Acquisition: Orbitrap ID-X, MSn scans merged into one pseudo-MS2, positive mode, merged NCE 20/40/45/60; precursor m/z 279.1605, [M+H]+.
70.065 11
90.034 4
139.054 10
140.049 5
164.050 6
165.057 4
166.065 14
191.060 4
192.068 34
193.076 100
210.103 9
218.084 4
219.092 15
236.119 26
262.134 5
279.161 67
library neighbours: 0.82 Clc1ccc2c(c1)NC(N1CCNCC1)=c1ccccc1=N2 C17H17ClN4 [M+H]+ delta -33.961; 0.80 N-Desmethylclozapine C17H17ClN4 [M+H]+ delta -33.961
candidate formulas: C17H18N4 (+0.3 ppm), C9H19F5N4 (+0.8 ppm), C13H23FO5 (+1.0 ppm), C14H27FS2 (-2.1 ppm), C14H19FN4O (-3.8 ppm); 7 CHNOPSFCl formulas within 5 ppm
formula: C17H18N4
rdbe: 11
smiles: c1ccc2c(c1)N=C(N1CCNCC1)c1ccccc1N2
name: DREADD agonist 21
